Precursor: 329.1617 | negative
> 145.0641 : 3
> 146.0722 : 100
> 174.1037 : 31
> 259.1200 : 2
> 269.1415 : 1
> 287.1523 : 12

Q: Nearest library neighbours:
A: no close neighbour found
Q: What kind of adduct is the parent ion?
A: [M-H]-
Q: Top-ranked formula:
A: C17H22N4O3
Q: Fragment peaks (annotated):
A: 287.1523 C15H19N4O2-, 174.1037 C10H12N3-, 146.0722 C8H8N3-
Q: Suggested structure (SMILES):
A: CCn1c(NC(=O)C2CC(O)CN2C(C)=O)nc2cc(C)ccc21
Q: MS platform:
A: Bruker timsTOF Pro 2
Q: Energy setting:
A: 40 eV
Q: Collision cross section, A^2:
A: 182.2
